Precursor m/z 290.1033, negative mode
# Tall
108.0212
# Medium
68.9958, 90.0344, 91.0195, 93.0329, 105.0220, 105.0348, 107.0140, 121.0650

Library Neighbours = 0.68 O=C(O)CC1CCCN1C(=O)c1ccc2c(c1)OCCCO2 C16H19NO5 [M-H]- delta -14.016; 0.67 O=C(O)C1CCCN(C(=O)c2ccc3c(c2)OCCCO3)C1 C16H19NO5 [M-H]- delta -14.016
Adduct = [M-H]-
Formula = C15H17NO5
Smiles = O=C(O)C1CCN(C(=O)c2ccc3c(c2)OCCCO3)C1
Instrument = Bruker timsTOF Pro 2
Collision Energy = 60 eV
Ccs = 179.0
